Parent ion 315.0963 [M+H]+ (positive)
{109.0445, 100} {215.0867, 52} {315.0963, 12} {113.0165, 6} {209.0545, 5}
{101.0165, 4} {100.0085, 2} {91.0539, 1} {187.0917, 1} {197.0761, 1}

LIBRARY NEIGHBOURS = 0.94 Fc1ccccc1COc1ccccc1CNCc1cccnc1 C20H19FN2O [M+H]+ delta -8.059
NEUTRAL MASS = 314.0889
FORMULA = C17H15FN2OS
FRAGMENTS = 215.0867 C14H12FO+; 113.0165 C4H5N2S+; 109.0445 C7H6F+; 101.0165 C3H5N2S+
DIAGNOSTIC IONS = 109.0445 = fluorobenzyl
RDBE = 11
GROUPS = benzene ring, thiazole, aryl fluoride
SMILES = Fc1ccccc1COc1ccccc1CNc1nccs1
NAME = N-{2-[(2-fluorobenzyl)oxy]benzyl}-N-(1,3-thiazol-2-yl)amine
INSTRUMENT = Orbitrap ID-X
COLLISION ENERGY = merged NCE 20/30/60
